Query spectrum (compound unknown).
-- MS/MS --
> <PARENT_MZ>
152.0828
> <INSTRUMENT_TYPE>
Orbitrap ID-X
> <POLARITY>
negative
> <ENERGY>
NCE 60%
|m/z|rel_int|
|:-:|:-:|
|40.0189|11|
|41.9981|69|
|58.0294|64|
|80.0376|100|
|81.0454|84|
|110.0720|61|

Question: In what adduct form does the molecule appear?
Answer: [M-H]-
Question: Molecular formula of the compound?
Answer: C7H11N3O
Question: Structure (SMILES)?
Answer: CC(=O)NCCc1cnc[nH]1
Question: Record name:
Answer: N-Acetylhistamine
Question: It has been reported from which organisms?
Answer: Spinacia oleracea, Caenorhabditis elegans
